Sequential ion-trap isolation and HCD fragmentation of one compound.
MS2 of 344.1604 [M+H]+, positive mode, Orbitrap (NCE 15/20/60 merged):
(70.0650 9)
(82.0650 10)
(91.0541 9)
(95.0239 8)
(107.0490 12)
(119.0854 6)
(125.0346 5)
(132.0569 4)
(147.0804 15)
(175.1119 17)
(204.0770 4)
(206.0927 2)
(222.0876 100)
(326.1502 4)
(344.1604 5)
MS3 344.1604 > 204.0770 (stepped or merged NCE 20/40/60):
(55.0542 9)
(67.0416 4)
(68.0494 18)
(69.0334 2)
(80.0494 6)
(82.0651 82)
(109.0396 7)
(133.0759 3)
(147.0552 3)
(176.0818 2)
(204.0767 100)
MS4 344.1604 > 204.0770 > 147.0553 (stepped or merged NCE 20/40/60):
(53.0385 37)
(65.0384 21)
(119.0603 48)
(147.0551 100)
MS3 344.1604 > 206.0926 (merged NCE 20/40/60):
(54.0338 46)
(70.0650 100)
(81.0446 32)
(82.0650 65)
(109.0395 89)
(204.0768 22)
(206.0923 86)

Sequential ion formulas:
C18H22N3O4+ -(C8H12O2)-> C10H10N3O2+ -(C2H3NO)-> C8H7N2O+
C18H22N3O4+ -(C8H10O2)-> C10H12N3O2+
Q: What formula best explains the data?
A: C18H21N3O4
Q: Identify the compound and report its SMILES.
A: CCOc1ccc(C2CCCN2C(=O)Cn2ccc(C(=O)O)n2)cc1
